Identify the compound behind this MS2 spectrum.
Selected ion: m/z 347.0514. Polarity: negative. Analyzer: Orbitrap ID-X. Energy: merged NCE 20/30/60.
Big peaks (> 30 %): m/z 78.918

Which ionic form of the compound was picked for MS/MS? [M-H]-
Elemental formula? C15H17BrN4O
Name: 5-bromo-2-cyclopropyl-N-[2-(1-methyl-1H-pyrazol-4-yl)ethyl]pyridine-3-carboxamide
Which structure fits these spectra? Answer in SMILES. C1CC1c1ncc(Br)cc1C(=O)NCCc1cnn(C)c1
